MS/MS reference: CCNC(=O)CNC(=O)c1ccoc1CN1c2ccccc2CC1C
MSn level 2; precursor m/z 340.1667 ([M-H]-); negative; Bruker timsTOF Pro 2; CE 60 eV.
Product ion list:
78.0344 : 2 C5H4N-; 94.0298 : 18 C5H4NO-; 107.0379 : 7 C6H5NO-; 108.0464 : 34 C6H6NO-; 116.0517 : 100 C8H6N-
122.0252 : 35 C6H4NO2-; 130.0662 : 42 C9H8N-; 132.0822 : 23 C9H10N-; 156.0823 : 2 C11H10N-; 163.0515 : 4 C8H7N2O2-
166.0665 : 7 C12H8N-
Ion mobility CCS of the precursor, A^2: 187.0
